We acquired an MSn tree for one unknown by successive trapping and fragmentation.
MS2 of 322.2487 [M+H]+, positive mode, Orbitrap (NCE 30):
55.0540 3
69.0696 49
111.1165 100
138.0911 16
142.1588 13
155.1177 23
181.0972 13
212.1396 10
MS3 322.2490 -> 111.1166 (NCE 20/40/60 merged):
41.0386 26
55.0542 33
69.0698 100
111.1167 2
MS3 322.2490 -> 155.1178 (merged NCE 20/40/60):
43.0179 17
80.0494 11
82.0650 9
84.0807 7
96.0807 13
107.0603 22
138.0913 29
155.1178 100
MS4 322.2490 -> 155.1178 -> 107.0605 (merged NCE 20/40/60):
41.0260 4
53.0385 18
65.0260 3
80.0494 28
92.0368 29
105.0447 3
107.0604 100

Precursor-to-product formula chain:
C18H32N3O2+ -(C10H17N3O2)-> C8H15+
C18H32N3O2+ -(C10H17NO)-> C8H15N2O+ -(C2H8O)-> C6H7N2+
Empirical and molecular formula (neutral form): C18H31N3O2. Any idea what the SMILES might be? Cc1noc(C)c1C(C)CNC(=O)N(C)C1CCC(C)(C)CC1.
